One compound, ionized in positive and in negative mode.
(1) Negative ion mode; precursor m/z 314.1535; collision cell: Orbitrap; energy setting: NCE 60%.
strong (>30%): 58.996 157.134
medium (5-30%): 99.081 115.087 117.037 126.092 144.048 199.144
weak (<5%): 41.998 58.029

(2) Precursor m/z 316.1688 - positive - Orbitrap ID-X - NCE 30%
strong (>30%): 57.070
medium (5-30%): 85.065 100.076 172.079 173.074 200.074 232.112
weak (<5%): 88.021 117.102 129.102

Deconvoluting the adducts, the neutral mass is 315.1608 from 314.1535 as [M-H]-; 315.1615 from 316.1688 as [M+H]+.
1. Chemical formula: C14H25N3O3S
2. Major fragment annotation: from the [M-H]- precursor, 157.134 C8H17N2O-, 144.048 C6H10NOS-, 126.092 C7H12NO-, 99.081 C6H11O-, 58.996 C2H3S-
3. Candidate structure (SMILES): CC(=O)NCCCNC(=O)C1CSCN1C(=O)C(C)(C)C
